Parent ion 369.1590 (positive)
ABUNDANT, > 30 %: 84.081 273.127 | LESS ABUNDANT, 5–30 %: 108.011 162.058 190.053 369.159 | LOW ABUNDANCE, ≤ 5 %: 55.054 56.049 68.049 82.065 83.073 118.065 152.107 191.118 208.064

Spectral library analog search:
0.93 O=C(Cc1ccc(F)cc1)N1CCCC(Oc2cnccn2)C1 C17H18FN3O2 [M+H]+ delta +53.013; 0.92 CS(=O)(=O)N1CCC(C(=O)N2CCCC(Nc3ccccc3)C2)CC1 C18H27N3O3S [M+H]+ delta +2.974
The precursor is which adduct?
[M+H]+
How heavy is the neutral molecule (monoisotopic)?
368.1518
Give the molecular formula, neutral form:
C16H24N4O4S
Give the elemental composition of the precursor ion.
C16H25N4O4S+
Exercise: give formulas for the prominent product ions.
273.127 C12H21N2O3S+, 190.053 C7H12NO3S+, 162.058 C6H12NO2S+, 118.065 C8H8N+, 108.011 C2H6NO2S+, 84.081 C5H10N+, 56.049 C3H6N+
Which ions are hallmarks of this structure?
84.081 = tetrahydropyridinium (piperidine type)
Q: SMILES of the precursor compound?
n1ccnc(OC2CCCN(C(=O)C3CCN(S(C)(=O)=O)CC3)C2)c1
Instrument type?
Orbitrap ID-X, MSn scans merged into one pseudo-MS2
Which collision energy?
NCE 20/30/40/60 merged
